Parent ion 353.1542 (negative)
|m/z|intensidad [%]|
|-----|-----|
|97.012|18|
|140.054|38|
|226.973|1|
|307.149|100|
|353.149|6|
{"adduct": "[M+HCOO]-", "formula": "C16H24N2O2S", "fragments": "307.149 C16H23N2O2S-; 140.054 C7H10NS-; 97.012 C5H5S-", "groups": "urea, thiophene", "smiles": "C1(C2CC2)CC(NC(=O)NC(C)c2ccc(C)s2)CCO1", "instrument": "Bruker timsTOF Pro 2", "collision_energy": "stepped 20/40/60 eV", "ccs": "189.8"}
